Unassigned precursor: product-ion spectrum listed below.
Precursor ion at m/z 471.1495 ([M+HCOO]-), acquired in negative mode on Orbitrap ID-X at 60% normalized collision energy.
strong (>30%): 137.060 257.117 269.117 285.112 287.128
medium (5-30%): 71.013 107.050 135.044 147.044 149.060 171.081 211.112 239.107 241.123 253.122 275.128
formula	C20H26O10
name	yadanziolide A
smiles	CC1=CC(=O)C(O)C2(C)C1CC1OC(=O)C(O)C3(O)C4(CO)OCC13C2C(O)C4O
main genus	Brucea
